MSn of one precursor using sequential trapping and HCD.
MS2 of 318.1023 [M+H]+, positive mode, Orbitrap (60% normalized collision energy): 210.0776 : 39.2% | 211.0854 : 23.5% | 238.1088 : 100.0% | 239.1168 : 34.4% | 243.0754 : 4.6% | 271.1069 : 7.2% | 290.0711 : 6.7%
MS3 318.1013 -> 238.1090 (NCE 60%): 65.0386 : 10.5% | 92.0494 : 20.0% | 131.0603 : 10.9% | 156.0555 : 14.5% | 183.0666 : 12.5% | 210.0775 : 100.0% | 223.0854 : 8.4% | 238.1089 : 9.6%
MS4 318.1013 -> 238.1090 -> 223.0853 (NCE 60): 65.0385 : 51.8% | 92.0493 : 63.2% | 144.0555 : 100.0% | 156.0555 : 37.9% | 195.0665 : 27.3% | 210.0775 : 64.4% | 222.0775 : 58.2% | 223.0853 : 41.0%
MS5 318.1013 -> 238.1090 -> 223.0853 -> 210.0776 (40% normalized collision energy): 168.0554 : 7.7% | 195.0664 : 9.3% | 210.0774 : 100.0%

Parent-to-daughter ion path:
C14H16N5O2S+ -(CH4O2S)-> C13H12N5+ -(CH3)-> C12H9N5+ -(CH)-> C11H8N5+
Formula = C14H15N5O2S
Smiles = CCn1cnc2c(Nc3ccc(S(C)(=O)=O)cc3)ncnc21
